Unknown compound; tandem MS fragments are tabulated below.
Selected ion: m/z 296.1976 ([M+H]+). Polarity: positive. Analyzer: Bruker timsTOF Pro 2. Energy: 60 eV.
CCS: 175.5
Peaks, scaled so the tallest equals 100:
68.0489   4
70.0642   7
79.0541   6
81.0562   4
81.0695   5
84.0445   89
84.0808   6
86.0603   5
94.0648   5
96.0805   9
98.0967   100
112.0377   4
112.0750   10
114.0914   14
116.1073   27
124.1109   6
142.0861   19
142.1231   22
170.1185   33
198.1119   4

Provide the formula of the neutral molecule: C15H25N3O3. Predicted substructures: amide, morpholine. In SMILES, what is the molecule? CC1CN(C(=O)CCc2nc(C(C)(C)C)no2)CC(C)O1.
